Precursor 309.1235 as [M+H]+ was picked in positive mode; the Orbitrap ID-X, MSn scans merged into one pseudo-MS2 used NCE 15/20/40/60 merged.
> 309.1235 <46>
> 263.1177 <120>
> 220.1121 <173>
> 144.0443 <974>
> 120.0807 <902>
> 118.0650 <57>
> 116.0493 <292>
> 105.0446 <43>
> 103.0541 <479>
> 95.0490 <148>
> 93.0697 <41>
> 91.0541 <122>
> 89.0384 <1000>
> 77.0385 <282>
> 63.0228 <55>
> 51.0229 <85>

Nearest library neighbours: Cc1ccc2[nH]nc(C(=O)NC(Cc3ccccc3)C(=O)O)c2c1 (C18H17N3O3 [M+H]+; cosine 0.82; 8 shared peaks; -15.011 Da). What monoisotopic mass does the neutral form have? 308.1161. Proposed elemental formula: C18H16N2O3. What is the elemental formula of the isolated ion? C18H17N2O3+. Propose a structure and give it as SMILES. O=C(NC(Cc1ccccc1)C(=O)O)c1cc2ccccc2[nH]1.
